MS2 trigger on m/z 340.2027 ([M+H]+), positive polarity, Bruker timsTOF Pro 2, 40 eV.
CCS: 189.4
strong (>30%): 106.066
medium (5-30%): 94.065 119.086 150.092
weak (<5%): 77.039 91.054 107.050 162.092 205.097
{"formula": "C20H25N3O2", "groups": "amide; urea; benzene ring", "smiles": "CCNC(=O)c1ccc(CNC(=O)NCc2ccc(CC)cc2)cc1"}
